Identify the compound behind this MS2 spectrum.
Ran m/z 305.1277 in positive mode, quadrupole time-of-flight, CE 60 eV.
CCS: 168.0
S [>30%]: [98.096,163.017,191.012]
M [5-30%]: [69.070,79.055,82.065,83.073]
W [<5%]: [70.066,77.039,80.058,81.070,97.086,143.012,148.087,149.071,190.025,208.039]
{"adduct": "[M+H]+", "formula": "C14H16F4N2O", "smiles": "N1CCC(NC(=O)c2cc(C(F)(F)F)ccc2F)C(C)C1"}
